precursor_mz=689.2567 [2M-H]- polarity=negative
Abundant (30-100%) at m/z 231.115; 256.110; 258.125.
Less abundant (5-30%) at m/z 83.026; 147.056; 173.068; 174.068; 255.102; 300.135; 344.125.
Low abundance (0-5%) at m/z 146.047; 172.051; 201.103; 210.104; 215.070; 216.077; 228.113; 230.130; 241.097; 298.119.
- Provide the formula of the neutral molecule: C17H19N3O5
- Top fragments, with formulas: 344.125 C17H18N3O5-; 300.135 C16H18N3O3-; 258.125 C14H16N3O2-; 256.110 C14H14N3O2-; 230.130 C13H16N3O-; 174.068 C9H8N3O-; 147.056 C8H7N2O-; 83.026 C3H3N2O-
- Predicted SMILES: Cc1nc(-c2cccc(C(=O)N(CC(=O)O)C3CCOCC3)c2)no1
- Which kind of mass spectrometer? Bruker timsTOF Pro 2
- Collision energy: 60 eV
- Collision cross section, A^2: 247.9
